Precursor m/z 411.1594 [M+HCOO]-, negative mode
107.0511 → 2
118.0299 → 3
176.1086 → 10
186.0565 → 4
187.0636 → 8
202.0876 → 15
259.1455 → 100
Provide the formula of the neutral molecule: C18H26N2O4S
SMILES: COc1ccc(C(NC(=O)N(CCS(C)(=O)=O)C2CC2)C2CC2)cc1
Which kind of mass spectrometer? Bruker timsTOF Pro 2
Which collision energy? 20/40/60 eV combined
Collision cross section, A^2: 199.3
